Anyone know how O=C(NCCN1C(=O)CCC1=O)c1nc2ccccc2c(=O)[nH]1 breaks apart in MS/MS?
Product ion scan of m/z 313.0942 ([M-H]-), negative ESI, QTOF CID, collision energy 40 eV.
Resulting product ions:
98.0245   100 = C4H4NO2-
145.0410   46 = C8H5N2O-
171.0575   2
214.0624   7 = C11H8N3O2-
